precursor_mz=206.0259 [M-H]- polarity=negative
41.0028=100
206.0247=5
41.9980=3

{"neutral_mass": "207.0332", "formula": "C10H6FNO3", "precursor_ion": "C10H5FNO3-", "smiles": "O=C(O)c1cc(-c2ccccc2F)no1", "instrument": "Orbitrap ID-X", "collision_energy": "20% (normalized)"}
